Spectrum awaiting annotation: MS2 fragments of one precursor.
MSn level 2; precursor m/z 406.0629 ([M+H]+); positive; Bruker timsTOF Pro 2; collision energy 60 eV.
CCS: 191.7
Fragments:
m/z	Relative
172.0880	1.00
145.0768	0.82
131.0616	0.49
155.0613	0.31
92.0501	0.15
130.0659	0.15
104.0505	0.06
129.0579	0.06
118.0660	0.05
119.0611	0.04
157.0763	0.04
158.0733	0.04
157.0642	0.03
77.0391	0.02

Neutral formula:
C18H16ClN3O4S
Structure, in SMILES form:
COC(=O)c1ccc(S(=O)(=O)Nc2cc(C)nn2-c2ccccc2)cc1Cl
